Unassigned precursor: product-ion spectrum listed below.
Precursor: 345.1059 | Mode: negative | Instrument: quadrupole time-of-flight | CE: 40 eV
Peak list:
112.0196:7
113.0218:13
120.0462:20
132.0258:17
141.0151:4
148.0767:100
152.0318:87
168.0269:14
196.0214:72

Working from [M-H]-: M = 345.1059 + 1.0073 = 346.1132 Da.
Elemental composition C18H16F2N2O3 (+0.8 ppm, RDBE 11), picked from 89 formulas within 10 ppm.
Peak-by-peak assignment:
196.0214 C9H4F2NO2-, loss of C9H11NO
168.0269 C8H4F2NO-, loss of C10H11NO2
152.0318 C8H4F2N-, loss of C10H11NO3
148.0767 C9H10NO-, loss of C9H5F2NO2
132.0258 C8H3FN-, loss of C10H12FNO3
113.0218 C6H3F2-, loss of C12H12N2O3
112.0196 C8H2N-, loss of C10H13F2NO3
Substructure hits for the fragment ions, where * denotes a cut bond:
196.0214 *C(=O)CNC(=O)c1ccc(F)c(F)c1
168.0269 *CNC(=O)c1ccc(F)c(F)c1
148.0767 *N1CCCc2cccc(O)c21
113.0218 *c1ccc(F)c(F)c1
What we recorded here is 3,4-difluoro-N-[2-(8-hydroxy-1,2,3,4-tetrahydroquinolin-1-yl)-2-oxoethyl]benzamide, with formula C18H16F2N2O3 and SMILES O=C(NCC(=O)N1CCCc2cccc(O)c21)c1ccc(F)c(F)c1.
